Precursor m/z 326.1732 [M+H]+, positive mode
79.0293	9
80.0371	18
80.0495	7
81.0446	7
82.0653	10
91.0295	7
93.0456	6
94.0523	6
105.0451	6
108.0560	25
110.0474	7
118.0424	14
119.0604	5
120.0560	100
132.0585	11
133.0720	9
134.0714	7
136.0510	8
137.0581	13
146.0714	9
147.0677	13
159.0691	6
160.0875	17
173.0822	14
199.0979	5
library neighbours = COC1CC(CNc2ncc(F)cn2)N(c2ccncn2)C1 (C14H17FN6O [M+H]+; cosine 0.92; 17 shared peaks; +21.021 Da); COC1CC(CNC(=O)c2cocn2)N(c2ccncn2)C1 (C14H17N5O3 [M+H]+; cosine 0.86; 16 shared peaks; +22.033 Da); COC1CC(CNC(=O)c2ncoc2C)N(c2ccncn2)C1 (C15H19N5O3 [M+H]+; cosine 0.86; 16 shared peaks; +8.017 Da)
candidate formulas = C18H22F3NO (+1.8 ppm), C16H19N7O (+2.5 ppm), C13H25F2N3O2S (+7.3 ppm), C13H23N7OS (-7.9 ppm); 33 CHNOPSFCl formulas within 10 ppm
formula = C16H19N7O
fragments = 173.0822 C9H9N4+; 160.0875 C9H10N3+; 147.0677 C7H7N4+; 120.0560 C6H6N3+; 108.0560 C5H6N3+; 82.0653 C5H8N+; 80.0371 C4H4N2+; 79.0293 C4H3N2+
groups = methoxy; nitrile; pyrrolidine; pyrimidine
smiles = COC1CC(CNc2nc(C)cc(C#N)n2)N(c2ccncn2)C1
instrument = Bruker timsTOF Pro 2
collision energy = 60 eV
ccs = 177.1
